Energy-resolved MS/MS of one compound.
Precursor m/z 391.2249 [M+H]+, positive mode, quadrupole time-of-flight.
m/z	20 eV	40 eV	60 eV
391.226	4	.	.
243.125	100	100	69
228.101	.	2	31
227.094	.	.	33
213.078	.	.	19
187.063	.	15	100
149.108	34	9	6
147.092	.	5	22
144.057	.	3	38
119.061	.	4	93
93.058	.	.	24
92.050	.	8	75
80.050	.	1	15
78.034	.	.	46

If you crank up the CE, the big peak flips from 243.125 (C13H15N4O+) to 187.063 (C9H7N4O+).
Formula	C22H26N6O
Smiles	CC(C)(C)c1cc(NC(=O)N(Cc2ccncc2)C2CC2)n(-c2ccccn2)n1
